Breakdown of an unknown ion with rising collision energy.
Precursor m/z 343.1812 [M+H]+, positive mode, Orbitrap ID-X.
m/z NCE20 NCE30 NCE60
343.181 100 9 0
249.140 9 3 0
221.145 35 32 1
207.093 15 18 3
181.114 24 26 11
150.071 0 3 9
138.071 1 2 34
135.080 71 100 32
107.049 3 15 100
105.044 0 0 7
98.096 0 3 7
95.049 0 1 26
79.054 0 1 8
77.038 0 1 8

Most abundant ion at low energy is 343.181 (C20H24FN2O2+); at high energy it is 107.049 (C7H7O+).
1. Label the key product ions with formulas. 221.145 C13H18FN2+, 207.093 C11H12FN2O+, 181.114 C10H14FN2+, 138.071 C8H9FN+, 135.080 C9H11O+, 107.049 C7H7O+, 95.049 C6H7O+
2. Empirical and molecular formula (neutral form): C20H23FN2O2
3. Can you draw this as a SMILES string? c1cccc(OC(CC)C(=O)N2CCN(c3ccc(F)cc3)CC2)c1
